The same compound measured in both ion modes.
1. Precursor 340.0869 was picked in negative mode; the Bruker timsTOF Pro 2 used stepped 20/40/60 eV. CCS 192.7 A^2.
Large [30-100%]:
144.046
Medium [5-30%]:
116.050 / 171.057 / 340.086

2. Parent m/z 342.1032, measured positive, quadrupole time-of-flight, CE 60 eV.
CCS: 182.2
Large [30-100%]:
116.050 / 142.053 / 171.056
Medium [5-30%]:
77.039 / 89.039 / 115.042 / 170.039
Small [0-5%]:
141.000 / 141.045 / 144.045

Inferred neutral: 341.0942 from 340.0869 as [M-H]-, 341.0959 from 342.1032 as [M+H]+
Formula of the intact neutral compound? C16H15N5O2S. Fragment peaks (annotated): from the [M-H]- precursor, 171.057 C10H7N2O-. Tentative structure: CCCc1nnc(NC(=O)c2nn(-c3ccccc3)ccc2=O)s1.
